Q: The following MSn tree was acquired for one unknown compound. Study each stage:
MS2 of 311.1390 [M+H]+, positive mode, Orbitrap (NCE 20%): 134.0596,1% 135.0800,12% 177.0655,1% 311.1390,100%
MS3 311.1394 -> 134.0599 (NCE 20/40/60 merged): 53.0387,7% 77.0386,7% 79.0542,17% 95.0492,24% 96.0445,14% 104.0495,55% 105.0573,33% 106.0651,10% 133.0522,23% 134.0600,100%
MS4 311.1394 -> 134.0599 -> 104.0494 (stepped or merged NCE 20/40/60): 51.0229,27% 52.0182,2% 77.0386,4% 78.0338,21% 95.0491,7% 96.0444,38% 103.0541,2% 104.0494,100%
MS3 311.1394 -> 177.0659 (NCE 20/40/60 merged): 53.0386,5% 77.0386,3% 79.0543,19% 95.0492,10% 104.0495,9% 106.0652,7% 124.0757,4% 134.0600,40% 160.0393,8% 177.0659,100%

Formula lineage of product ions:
C18H19N2O3+ -(C10H11NO2)-> C8H8NO+ -(CH2O)-> C7H6N+
C18H19N2O3+ -(C9H10O)-> C9H9N2O2+
formula: C18H18N2O3
smiles: COc1ccc(CCNC(=O)c2cc3nc(C)ccc3o2)cc1
